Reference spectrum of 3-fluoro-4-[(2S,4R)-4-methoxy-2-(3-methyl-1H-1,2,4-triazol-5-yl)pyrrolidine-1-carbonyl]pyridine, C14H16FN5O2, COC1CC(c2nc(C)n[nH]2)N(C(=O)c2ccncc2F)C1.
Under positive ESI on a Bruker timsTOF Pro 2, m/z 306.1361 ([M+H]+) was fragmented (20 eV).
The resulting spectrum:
large, over 30%	134.0722,197.0726,306.1365
medium, 5 to 30%	110.0723,124.0203,274.1109,286.1306
small, up to 5%	141.0465,179.0625
Ion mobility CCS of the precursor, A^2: 169.6
